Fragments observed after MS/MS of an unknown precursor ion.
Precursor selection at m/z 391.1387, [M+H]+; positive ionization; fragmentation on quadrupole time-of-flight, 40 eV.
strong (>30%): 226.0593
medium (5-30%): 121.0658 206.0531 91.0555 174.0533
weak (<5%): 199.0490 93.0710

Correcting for [M+H]+, the parent compound comes out at 391.1387 - 1.0073 = 390.1314 Da.
Mass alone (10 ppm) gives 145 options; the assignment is C19H17F3N4O2, error +2.7 ppm, RDBE 12.
Product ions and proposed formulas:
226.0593 C10H7F3N3+, loss of C9H11NO2
174.0533 C8H7F3N+, loss of C11H11N3O2
Explained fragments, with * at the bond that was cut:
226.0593 *C(c1cccc(C(F)(F)F)c1)c1nnc[nH]1
174.0533 *NC(*)c1cccc(C(F)(F)F)c1
Note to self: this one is COc1ccccc1CC(=O)NC(c1cccc(C(F)(F)F)c1)c1nnc[nH]1, C19H17F3N4O2.
Configuration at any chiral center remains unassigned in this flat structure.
